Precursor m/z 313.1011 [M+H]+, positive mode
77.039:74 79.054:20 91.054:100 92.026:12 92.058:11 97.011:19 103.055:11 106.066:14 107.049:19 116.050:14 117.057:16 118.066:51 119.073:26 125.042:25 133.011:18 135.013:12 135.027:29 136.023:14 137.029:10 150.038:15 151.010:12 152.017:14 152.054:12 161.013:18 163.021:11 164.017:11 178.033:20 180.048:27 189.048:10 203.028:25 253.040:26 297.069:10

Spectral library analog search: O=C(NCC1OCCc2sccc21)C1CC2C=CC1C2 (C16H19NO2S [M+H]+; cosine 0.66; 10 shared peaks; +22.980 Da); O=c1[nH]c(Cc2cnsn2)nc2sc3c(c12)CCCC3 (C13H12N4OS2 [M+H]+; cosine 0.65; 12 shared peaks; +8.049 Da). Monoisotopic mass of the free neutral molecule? 312.0932. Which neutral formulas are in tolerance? C17H13F5 (+0.3 ppm), C17H16N2O2S (+1.8 ppm), C11H18F2N2O4S (-5.5 ppm); 58 CHNOPSFCl formulas within 10 ppm. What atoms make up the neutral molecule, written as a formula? C17H16N2O2S. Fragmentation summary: 203.028 C10H7N2OS+; 91.054 C7H7+; 77.039 C6H5+. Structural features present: methoxy; benzene ring; thiophene; pyrimidine. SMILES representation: c12ncnc(Oc3ccccc3OC)c1c1c(s2)CCCC1. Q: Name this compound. 3-(2-methoxyphenoxy)-8-thia-4,6-diazatricyclo[7.4.0.0,2,7]trideca-1(9),2,4,6-tetraene. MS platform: Bruker timsTOF Pro 2. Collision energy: 60 eV. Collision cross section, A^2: 172.6.
